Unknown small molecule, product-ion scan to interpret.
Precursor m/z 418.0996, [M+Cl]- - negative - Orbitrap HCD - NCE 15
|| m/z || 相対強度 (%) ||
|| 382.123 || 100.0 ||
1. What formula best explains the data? C20H21N3O3S
2. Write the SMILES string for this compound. C1(=NC2CCN(C(=O)c3ccc(C)cc3)CC2)NS(=O)(=O)c2ccccc21
